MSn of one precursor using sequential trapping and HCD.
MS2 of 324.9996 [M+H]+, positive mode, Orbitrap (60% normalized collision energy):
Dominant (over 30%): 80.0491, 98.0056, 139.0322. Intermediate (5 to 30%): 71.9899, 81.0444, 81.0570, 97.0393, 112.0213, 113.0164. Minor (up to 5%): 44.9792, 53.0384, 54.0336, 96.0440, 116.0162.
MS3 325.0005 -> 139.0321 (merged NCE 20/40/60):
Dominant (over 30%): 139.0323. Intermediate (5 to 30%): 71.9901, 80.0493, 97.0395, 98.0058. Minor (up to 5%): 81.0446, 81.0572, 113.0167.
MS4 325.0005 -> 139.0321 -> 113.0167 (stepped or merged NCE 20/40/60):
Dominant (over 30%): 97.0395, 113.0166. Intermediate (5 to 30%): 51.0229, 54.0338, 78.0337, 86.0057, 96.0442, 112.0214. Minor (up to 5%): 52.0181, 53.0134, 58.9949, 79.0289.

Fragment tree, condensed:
C13H14BrN2OS+ -(C7H7BrO)-> C6H7N2S+ -(C2H2)-> C4H5N2S+
Identify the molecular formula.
C13H13BrN2OS
Canonical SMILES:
c1cc(OCCSc2ncccn2)c(Br)cc1C
